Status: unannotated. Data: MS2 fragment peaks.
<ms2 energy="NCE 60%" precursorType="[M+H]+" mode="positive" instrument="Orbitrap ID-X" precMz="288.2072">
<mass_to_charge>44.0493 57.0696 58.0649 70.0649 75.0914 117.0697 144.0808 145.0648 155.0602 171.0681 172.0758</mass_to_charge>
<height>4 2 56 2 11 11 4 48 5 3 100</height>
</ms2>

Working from [M+H]+: M = 288.2072 - 1.0073 = 287.1999 Da.
Mass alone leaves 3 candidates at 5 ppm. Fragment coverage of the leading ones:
C17H25N3O +0.6 ppm, 98%
C7H23F2N9O +2.0 ppm, 91%
C14H26FN3O2 -3.4 ppm, 30%
On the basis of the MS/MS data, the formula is C17H25N3O (+0.6 ppm; 7 rings and double bonds).
Working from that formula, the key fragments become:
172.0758 C11H10NO+, loss of C6H16N2
171.0681 C11H9NO+, loss of C6H17N2
144.0808 C10H10N+, loss of C7H16N2O
117.0697 C9H9+, loss of C8H17N3O
75.0914 C3H11N2+, loss of C14H15NO
58.0649 C3H8N+, loss of C14H18N2O
44.0493 C2H6N+, loss of C15H20N2O
Which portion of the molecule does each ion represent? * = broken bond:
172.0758 *Cc1c[nH]cc1-c1ccc(O*)cc1
171.0681 *Cc1c[nH]cc1-c1ccc(O*)cc1
144.0808 *c1ccc(-c2c[nH]cc2*)cc1
75.0914 *N(C)CCN
With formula C17H25N3O, the structure that explains the spectrum is C(N)CN(C)Cc1c[nH]cc1-c1ccc(OC(C)C)cc1.
